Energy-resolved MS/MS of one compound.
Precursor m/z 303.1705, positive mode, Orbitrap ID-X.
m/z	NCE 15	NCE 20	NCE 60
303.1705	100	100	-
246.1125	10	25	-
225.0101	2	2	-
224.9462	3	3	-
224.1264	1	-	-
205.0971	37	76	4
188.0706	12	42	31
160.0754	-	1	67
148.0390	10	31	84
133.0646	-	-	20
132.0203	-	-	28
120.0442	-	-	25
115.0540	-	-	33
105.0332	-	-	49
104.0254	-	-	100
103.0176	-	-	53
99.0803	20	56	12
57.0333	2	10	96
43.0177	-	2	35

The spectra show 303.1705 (C17H23N2O3+) as the strongest signal at low energy, with 104.0254 (C7H4O+) taking its place at high energy.
adduct	[M+H]+
fragments	246.1125 C14H16NO3+; 205.0971 C11H13N2O2+; 188.0706 C11H10NO2+; 160.0754 C10H10NO+; 148.0390 C8H6NO2+; 132.0203 C8H4O2+; 120.0442 C7H6NO+; 105.0332 C7H5O+
formula	C17H22N2O3
name	N1-cyclopropyl-N4-(3-methyloxan-3-yl)benzene-1,4-dicarboxamide
smiles	c1cc(C(=O)NC2CC2)ccc1C(=O)NC1(C)CCCOC1
